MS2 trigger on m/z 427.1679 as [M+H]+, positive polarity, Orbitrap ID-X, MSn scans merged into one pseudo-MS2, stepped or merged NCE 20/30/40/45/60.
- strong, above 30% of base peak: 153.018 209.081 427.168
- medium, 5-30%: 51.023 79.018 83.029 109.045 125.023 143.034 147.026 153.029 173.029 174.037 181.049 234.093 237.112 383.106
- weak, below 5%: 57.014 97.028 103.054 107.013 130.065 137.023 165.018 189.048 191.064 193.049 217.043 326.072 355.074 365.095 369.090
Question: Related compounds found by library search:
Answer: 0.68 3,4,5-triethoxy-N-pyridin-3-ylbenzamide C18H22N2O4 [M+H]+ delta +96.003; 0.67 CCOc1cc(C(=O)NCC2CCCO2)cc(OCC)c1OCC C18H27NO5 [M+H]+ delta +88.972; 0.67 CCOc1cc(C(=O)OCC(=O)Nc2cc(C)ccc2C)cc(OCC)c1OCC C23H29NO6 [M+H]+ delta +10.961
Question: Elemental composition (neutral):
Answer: C23H26N2O4S
Question: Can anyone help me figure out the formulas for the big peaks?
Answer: 383.106 C20H19N2O4S+; 209.081 C11H13O4+; 174.037 C10H8NS+
Question: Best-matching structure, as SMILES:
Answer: CCOc1cc(C(=O)NCc2cncc(-c3ccsc3)c2)cc(OCC)c1OCC
